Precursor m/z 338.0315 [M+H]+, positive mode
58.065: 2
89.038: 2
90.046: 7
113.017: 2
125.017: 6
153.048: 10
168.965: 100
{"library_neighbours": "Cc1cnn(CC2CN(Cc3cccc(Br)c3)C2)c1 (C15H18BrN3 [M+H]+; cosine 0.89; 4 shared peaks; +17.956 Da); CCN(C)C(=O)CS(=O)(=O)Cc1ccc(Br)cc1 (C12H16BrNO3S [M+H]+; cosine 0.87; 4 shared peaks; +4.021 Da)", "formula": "C14H16BrN3S", "precursor_ion": "C14H17BrN3S+", "groups": "secondary amine, thioether, benzene ring, pyrimidine, aryl bromide", "smiles": "Brc1ccc(CNCCCSc2ncccn2)cc1", "instrument": "Orbitrap ID-X", "collision_energy": "NCE 60%"}
